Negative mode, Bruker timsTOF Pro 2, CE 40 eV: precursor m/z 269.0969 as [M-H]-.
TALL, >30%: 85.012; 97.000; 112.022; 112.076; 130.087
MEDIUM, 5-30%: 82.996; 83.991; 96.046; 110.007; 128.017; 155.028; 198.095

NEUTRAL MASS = 270.1038
FRAGMENTS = 130.087 C6H12NO2-, 112.022 C5H6NS-, 97.000 C4H3NS-
FORMULA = C12H18N2O3S
GROUPS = carboxylic acid, amide, thiazole
SMILES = CC(C)(CCC(=O)O)NC(=O)CCc1cscn1
